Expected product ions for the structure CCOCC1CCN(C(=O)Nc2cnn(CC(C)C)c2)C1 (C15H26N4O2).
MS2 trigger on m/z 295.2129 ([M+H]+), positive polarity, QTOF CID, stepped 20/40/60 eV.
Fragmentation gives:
82.041 5
84.082 27
110.036 81
112.076 9
128.071 4
130.123 61
156.102 38
166.098 100
239.152 4
295.214 95
